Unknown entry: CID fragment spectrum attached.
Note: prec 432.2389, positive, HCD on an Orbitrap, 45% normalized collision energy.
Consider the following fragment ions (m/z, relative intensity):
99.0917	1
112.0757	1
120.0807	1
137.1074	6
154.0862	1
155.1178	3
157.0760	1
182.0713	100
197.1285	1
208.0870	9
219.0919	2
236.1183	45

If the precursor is [M+H]+, then M = 432.2389 - 1.0073 = 431.2316 Da.
A 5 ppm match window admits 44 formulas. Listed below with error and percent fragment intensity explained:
C20H30ClN9 +0.8 ppm, 96%
C25H29N5O2 -1.2 ppm, 100%
C22H30FN5O3 -3.8 ppm, 99%
C25H29N5O2 is favoured by the fragmentation data (-1.2 ppm; RDBE 14).
Given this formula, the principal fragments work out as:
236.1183 C15H14N3+, loss of C10H16N2O2
208.0870 C13H10N3+, loss of C12H20N2O2
182.0713 C11H8N3+, loss of C14H22N2O2
137.1074 C8H13N2+, loss of C17H17N3O2
Output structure CC(=O)N1CCN(CC#CCOC2CCN(c3nc4ccccc4cc3C#N)CC2)CC1, formula C25H29N5O2.
